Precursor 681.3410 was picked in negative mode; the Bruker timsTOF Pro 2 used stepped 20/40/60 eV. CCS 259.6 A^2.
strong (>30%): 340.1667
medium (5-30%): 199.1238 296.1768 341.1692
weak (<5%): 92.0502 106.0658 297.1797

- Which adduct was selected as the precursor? [2M-H]-
- State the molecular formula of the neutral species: C19H23N3O3
- Formula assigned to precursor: C38H45N6O6-
- Functional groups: carboxylic acid; amide; benzene ring; pyrrolidine; pyrazole
- Write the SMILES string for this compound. Cc1ccc(-n2ncc(C(=O)N3CCC(C(=O)O)C3)c2C(C)C)cc1
